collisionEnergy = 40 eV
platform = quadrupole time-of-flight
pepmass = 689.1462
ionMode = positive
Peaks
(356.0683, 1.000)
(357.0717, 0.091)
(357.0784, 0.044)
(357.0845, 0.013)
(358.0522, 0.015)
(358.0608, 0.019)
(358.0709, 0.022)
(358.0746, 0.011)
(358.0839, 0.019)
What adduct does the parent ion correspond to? [2M+Na]+
Which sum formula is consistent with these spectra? C15H15N3O4S
